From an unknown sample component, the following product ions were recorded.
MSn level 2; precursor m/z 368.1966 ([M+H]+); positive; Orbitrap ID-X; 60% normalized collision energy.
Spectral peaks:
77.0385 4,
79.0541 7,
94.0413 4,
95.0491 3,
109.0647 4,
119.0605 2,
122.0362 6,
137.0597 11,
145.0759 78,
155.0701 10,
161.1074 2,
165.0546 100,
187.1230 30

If [M+H]+ is correct, the neutral compound is 368.1966 - 1.0073 = 367.1893 Da.
Of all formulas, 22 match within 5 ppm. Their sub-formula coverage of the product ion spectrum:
C19H27F2N3S -0.1 ppm, 89%
C21H25N3O3 -0.7 ppm, 100%
C15H26N7O2P +2.1 ppm, 58%
C14H22FN9O2 +3.5 ppm, 58%
C18H26FN3O4 -3.8 ppm, 100%
Tie-break: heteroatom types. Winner C21H25N3O3 (-0.7 ppm, RDBE 11); runner-up C18H26FN3O4 needs more element kinds.
Key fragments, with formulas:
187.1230 C12H15N2+, loss of C9H11NO3
165.0546 C9H9O3+, loss of C12H17N3
145.0759 C9H9N2+, loss of C12H17NO3
137.0597 C8H9O2+, loss of C13H17N3O
79.0541 C6H7+, loss of C15H19N3O3
Structure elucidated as CCCn1c(C(C)NC(=O)c2ccc(OC)c(OC)c2)nc2ccccc21; its formula is C21H25N3O3.
